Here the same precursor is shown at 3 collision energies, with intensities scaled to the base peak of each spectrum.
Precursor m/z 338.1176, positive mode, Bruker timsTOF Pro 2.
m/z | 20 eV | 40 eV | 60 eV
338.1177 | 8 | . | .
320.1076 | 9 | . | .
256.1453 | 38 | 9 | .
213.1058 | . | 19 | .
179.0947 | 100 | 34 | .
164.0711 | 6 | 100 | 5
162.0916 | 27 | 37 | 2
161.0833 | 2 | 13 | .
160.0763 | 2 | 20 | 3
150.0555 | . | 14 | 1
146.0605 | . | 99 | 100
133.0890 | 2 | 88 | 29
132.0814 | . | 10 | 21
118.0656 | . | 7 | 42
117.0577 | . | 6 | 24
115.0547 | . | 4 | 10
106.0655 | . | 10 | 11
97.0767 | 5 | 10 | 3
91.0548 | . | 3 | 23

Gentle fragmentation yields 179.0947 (C10H13NO2+) as the main ion, while stronger fragmentation makes 146.0605 (C9H8NO+) the main ion.
Question: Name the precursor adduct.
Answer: [M+H]+
Question: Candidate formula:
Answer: C15H19N3O4S
Question: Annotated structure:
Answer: Cc1cnn(C)c1S(=O)(=O)Nc1c(C(=O)O)cccc1C(C)C
